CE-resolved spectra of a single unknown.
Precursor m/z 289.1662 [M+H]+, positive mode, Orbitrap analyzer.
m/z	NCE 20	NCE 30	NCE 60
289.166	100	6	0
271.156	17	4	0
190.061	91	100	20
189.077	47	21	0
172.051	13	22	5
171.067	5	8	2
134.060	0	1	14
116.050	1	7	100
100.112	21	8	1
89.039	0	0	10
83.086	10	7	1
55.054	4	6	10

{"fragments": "271.156 C15H19N4O+, 189.077 C9H9N4O+, 172.051 C9H6N3O+, 100.112 C6H14N+", "formula": "C15H20N4O2", "smiles": "CCC(C)C(CO)NC(=O)c1cc(-c2ccccn2)n[nH]1"}
